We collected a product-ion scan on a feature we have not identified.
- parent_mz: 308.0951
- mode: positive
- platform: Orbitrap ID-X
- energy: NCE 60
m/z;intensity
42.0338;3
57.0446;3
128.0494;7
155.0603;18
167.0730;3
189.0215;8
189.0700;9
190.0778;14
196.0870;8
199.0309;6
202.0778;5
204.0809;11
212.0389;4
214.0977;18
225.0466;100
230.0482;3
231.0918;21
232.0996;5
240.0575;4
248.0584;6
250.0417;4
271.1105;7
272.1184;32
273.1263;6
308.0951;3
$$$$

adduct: [M+H]+
formula: C18H14ClN3
smiles: Cc1nnc2n1-c1ccccc1C(c1ccc(Cl)cc1)=CC2
